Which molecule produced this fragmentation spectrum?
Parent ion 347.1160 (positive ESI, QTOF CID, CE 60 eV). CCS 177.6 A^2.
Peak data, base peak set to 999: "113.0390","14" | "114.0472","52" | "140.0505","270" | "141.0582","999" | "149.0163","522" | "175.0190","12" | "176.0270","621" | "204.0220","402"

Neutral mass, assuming [M+H]+: 347.1160 - 1.0073 = 346.1087 Da.
89 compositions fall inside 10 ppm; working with C18H19ClN2O3 (+0.9 ppm; RDBE 10).
Working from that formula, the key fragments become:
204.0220 C11H7ClNO+, loss of C7H13NO2
176.0270 C10H7ClN+, loss of C8H13NO3
141.0582 C10H7N+, loss of C8H13ClNO3
140.0505 C10H6N+, loss of C8H14ClNO3
Rough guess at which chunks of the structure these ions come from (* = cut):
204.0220 *C(=O)c1cc(Cl)cc2ccc(C)nc12
176.0270 *c1cc(Cl)cc2ccc(C)nc12
141.0582 *c1cc(*)c2nc(C)ccc2c1
140.0505 *c1cc(*)c2nc(C)ccc2c1
Matched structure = 1-(6-chloro-2-methylquinoline-8-carbonyl)-6-methylpiperidine-3-carboxylic acid, C18H19ClN2O3, Cc1ccc2cc(Cl)cc(C(=O)N3CC(C(=O)O)CCC3C)c2n1
